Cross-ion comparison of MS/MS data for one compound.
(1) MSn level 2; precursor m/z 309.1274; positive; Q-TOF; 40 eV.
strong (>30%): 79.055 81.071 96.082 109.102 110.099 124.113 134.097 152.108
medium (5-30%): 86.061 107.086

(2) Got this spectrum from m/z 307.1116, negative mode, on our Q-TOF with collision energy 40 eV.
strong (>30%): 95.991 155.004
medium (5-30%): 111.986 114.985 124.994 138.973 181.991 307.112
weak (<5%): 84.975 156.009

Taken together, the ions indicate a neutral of 308.1201 from 309.1274 as [M+H]+; 308.1189 from 307.1116 as [M-H]-.
{"formula": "C15H20N2O3S", "fragments": "from the [M+H]+ precursor, 152.108 C9H14NO+, 134.097 C9H12N+, 124.113 C8H14N+, 109.102 C8H13+, 81.071 C6H9+", "smiles": "COC(=O)c1csc(NC(=O)N2CCCC2C2CCC2)c1"}
